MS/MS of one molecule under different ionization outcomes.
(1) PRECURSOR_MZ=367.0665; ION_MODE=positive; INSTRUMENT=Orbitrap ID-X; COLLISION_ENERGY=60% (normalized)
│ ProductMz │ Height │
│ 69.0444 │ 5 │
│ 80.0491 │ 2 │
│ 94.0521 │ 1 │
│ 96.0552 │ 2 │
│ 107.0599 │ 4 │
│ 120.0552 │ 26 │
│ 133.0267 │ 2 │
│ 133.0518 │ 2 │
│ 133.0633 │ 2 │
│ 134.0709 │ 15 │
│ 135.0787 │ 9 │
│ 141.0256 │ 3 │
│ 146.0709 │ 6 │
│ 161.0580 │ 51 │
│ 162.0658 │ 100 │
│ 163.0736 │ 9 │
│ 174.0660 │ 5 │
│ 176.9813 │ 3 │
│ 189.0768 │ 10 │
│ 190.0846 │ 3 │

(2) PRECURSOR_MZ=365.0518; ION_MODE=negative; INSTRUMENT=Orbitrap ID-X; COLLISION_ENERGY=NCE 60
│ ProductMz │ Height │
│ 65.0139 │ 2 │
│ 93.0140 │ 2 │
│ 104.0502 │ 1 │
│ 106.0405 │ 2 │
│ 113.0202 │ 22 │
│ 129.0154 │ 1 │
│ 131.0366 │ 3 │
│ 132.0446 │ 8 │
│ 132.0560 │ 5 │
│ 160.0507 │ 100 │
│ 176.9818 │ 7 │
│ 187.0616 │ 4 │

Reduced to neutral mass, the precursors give 366.0592 from 367.0665 as [M+H]+; 366.0591 from 365.0518 as [M-H]-.
1. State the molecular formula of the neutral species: C15H12F2N4O3S
2. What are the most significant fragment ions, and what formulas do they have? from the [M+H]+ precursor, 189.0768 C9H9N4O+; 162.0658 C8H8N3O+; 161.0580 C8H7N3O+; 134.0709 C7H8N3+; 120.0552 C6H6N3+
3. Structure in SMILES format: O=c1c2c(nc3cc[nH]n13)CCN(S(=O)(=O)c1cc(F)cc(F)c1)C2
